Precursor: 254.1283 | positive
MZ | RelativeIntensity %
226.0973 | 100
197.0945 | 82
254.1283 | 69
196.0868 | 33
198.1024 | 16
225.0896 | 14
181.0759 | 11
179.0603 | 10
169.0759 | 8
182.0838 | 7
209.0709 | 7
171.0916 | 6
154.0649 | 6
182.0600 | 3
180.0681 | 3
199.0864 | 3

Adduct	[M+H]+
Candidate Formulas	C7H19N5O3S (+0.6 ppm), C15H15N3O (-1.9 ppm), C10H15F4N3 (+3.2 ppm), C8H12FN9 (+4.2 ppm); 5 CHNOPSFCl formulas within 5 ppm
Formula	C15H15N3O
Rdbe	10
Name	Ethacridine
Smiles	CCOc1ccc2nc3cc(N)ccc3c(N)c2c1
Instrument	Orbitrap ID-X, MSn scans merged into one pseudo-MS2
Collision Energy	merged NCE 20/40/45/60
